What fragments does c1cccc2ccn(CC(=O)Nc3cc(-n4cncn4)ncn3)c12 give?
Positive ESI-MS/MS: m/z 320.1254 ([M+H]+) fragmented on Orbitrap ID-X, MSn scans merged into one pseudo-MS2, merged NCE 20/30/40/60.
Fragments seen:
MODERATE at m/z 77.038,103.054,158.060,176.057,203.068.
INTENSE at m/z 95.049,130.065,320.125.
